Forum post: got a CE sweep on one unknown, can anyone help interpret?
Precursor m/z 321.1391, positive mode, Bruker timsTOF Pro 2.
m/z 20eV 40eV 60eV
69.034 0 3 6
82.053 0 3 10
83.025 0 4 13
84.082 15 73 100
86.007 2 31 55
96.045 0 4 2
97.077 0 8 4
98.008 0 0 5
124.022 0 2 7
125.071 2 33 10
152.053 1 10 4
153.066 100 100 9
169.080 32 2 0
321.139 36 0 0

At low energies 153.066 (C7H9N2O2+) dominates the spectrum; 84.082 (C5H10N+) does so at high energies.
Q: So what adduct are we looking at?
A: [M+H]+
Q: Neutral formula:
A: C15H20N4O2S
Q: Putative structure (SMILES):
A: Cc1noc(CCCC(=O)N2CCCCC2c2nccs2)n1
